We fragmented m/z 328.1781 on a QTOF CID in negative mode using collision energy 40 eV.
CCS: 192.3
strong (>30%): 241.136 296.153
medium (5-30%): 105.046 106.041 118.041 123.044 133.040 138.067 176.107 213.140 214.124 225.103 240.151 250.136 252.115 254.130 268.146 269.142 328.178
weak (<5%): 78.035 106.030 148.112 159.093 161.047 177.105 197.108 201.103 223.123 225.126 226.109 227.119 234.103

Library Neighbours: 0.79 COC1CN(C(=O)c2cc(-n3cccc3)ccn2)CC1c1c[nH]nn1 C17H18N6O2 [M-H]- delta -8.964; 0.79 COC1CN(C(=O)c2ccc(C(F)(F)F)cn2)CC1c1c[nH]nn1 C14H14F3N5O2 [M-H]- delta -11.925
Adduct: [M-H]-
Neutral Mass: 329.1852
Formula: C17H23N5O2
Fragments: 296.153 C16H18N5O-, 241.136 C15H17N2O-, 213.140 C14H17N2-
Rdbe: 9
Smiles: COC1CN(C(=O)c2ccc(C(C)(C)C)cn2)CC1c1c[nH]nn1
